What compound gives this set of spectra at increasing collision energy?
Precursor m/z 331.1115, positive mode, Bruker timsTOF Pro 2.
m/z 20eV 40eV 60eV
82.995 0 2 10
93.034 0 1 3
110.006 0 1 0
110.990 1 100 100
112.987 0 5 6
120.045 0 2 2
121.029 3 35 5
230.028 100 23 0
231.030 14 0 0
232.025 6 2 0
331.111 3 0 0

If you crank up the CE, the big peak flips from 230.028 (C12H8NO2S+) to 110.990 (C5H3OS+).
- which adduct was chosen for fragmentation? [M+H]+
- Determine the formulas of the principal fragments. 230.028 C12H8NO2S+; 110.990 C5H3OS+; 82.995 C4H3S+
- Chemical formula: C17H18N2O3S
- Candidate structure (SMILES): O=C(Nc1ccc(C(=O)NC2CCOCC2)cc1)c1ccsc1
